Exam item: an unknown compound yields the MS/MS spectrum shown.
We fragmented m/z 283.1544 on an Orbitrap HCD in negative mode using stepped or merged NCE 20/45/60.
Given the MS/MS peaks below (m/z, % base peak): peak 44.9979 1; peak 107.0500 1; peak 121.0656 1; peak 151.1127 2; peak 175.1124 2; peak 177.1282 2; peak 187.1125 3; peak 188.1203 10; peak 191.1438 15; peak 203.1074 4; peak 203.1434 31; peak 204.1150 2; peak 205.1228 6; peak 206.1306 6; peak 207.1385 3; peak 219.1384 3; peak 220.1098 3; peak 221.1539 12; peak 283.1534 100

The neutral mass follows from [M-H]- as 283.1544 + 1.0073 = 284.1617 Da.
How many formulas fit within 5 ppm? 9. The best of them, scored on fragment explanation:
C10H25ClN4O3 +0.6 ppm, 64%
C16H25FOS +2.3 ppm, 63%
C15H24O5 -2.5 ppm, 94%
m/z 203.1434 unexplained by C10H25ClN4O3; explained by C15H24O5 as C14H19O-.
Chosen: C15H24O5. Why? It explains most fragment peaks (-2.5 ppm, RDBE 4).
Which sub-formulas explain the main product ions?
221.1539 C14H21O2-, loss of CH2O3
206.1306 C13H18O2-, loss of C2H5O3
205.1228 C13H17O2-, loss of C2H6O3
203.1434 C14H19O-, loss of CH4O4
203.1074 C13H15O2-, loss of C2H8O3
191.1438 C13H19O-, loss of C2H4O4
188.1203 C13H16O-, loss of C2H7O4
Substructure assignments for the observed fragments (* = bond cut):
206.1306 *C1=CC(O)C2C(C)(C)CCCC2(C)C1(*)O
205.1228 *C1=CC(O)C2C(C)(C)CCCC2(C)C1(*)O
Taken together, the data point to C1(C)(C)CCCC2(C)C1C(O)C=C(CO)C2(O)C(=O)O (C15H24O5).
